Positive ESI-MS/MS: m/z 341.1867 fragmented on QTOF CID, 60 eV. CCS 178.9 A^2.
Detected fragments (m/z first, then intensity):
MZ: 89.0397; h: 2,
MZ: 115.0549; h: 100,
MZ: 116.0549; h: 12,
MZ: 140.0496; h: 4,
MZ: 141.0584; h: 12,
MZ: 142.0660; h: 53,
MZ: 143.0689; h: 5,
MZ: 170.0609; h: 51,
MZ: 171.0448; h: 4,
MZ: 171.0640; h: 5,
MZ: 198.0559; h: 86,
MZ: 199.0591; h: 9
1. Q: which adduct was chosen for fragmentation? [M+H]+
2. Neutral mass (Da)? 340.1787
3. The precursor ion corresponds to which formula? C20H25N2O3+
4. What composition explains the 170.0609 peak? C11H8NO+
5. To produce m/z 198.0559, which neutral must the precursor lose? C8H17NO
6. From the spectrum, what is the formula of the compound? C20H24N2O3
7. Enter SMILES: c1(C(=O)N2CCCCC(COC)C2)ncccc1Oc1ccccc1
